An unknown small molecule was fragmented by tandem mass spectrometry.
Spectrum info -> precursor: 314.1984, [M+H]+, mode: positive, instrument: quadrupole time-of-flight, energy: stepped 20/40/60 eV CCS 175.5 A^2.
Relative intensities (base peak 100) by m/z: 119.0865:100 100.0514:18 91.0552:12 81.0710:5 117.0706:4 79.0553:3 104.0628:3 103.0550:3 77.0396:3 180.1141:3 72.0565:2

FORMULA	C17H23N5O
SMILES	Cc1ccc(C2(CNC(=O)Cn3cnnn3)CCCC2)c(C)c1
NAME	N-{[1-(2,4-dimethylphenyl)cyclopentyl]methyl}-2-(1H-1,2,3,4-tetrazol-1-yl)acetamide
